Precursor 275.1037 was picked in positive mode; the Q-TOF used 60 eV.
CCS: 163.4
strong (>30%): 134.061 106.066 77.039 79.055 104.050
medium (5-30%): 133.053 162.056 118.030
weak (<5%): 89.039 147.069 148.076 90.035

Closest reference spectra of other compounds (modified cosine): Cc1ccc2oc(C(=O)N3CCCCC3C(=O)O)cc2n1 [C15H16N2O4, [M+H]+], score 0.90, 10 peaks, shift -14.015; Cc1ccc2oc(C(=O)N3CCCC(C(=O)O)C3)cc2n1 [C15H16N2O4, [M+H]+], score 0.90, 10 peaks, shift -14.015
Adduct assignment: [M+H]+
Molecular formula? C14H14N2O4
Molecular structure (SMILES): N1(C(=O)c2cc3nc(C)ccc3o2)CCCC1C(=O)O
